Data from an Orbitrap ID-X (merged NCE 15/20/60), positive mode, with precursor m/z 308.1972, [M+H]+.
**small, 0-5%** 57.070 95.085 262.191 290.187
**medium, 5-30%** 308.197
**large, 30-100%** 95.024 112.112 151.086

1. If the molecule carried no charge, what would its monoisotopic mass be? 307.1896
2. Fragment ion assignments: 151.086 C8H11N2O+; 112.112 C7H14N+; 95.024 C4H3N2O+
3. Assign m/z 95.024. C4H3N2O+
4. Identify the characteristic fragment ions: 57.070 = butyl cation
5. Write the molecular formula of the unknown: C16H25N3O3
6. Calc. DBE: 6
7. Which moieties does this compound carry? carboxylic acid; amide; pyrazole
8. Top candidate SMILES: CC(C)(C)n1cc(C(=O)NC2(C(=O)O)CCCCCC2)cn1
